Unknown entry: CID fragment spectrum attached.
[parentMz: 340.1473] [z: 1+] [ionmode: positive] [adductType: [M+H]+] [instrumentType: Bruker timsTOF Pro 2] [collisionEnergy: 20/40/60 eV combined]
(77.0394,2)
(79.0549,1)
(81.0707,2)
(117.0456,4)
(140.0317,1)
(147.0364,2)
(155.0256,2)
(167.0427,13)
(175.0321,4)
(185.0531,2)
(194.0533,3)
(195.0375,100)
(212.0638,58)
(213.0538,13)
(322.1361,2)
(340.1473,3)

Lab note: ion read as [M+H]+, so M = 340.1473 - 1.0073 = 339.1400 Da.
48 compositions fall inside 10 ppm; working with C16H19F2N3O3 (+1.7 ppm; RDBE 8).
The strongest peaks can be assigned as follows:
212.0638 C9H8F2N3O+, loss of C7H12O2
195.0375 C9H5F2N2O+, loss of C7H15NO2
167.0427 C8H5F2N2+, loss of C8H15NO3
Bond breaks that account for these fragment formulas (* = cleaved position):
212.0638 *NC(=O)c1cccc2[nH]c(C(F)F)nc12
195.0375 *C(=O)c1cccc2[nH]c(C(F)F)nc12
167.0427 *c1cccc2[nH]c(C(F)F)nc12
What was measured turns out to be OCCC1(NC(=O)c2cccc3[nH]c(C(F)F)nc23)CCOCC1, i.e. C16H19F2N3O3.
